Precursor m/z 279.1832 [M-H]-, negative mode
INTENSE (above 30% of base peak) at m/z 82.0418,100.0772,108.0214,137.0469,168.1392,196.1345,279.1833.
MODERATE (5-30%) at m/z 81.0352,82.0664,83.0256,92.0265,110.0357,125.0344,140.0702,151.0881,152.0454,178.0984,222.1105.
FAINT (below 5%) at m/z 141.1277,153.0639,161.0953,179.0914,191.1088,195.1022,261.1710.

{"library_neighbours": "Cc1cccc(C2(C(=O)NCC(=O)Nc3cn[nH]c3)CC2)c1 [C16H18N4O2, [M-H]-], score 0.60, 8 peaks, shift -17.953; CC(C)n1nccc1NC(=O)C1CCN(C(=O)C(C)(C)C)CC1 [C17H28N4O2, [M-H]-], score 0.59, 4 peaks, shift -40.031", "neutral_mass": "280.1899", "candidate_formulas": "C14H24N4O2 (+2.0 ppm), C11H25FN4O3 (-2.1 ppm), C12H29N2O3P (-3.9 ppm), C9H25ClN8 (+5.0 ppm), C13H28O6 (+6.7 ppm); 6 CHNOPSFCl formulas within 10 ppm", "formula": "C14H24N4O2", "smiles": "CC(C)CC(NC(=O)C(C)(C)C)C(=O)Nc1cn[nH]c1", "instrument": "Bruker timsTOF Pro 2", "collision_energy": "40 eV"}
